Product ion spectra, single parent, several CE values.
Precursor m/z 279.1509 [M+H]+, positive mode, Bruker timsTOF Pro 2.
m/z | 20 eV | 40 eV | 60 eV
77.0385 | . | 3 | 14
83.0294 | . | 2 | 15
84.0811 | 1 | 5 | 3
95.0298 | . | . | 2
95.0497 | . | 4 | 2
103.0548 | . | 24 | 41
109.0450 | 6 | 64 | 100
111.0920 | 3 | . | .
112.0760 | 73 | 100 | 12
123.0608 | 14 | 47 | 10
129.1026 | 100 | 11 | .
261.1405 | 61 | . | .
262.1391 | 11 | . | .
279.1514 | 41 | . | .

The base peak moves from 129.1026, C6H13N2O+, at the lowest energy to 109.0450, C7H6F+, at the highest.
Formula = C15H19FN2O2
Smiles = CC1(CNC(=O)CCc2ccc(F)cc2)CCC(=O)N1
Name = 3-(4-fluorophenyl)-N-[(2-methyl-5-oxopyrrolidin-2-yl)methyl]propanamide
